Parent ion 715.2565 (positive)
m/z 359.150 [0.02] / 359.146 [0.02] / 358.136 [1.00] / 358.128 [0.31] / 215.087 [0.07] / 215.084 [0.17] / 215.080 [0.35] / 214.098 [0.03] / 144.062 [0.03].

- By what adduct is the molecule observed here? [2M+H]+
- Formula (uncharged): C17H19N5O2S
- Precursor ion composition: C34H39N10O4S2+
- Proposed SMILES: Cc1ccc(-c2cc(C(=O)Nc3nnc(C(C)C)s3)[nH]n2)c(O)c1C
- MS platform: Bruker timsTOF Pro 2
- Energy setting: stepped 20/40/60 eV
- Collision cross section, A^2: 279.8
